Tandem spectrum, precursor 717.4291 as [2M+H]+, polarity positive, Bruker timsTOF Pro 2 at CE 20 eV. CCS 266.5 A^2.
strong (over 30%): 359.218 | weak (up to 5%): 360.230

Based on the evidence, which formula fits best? C18H26N6O2.
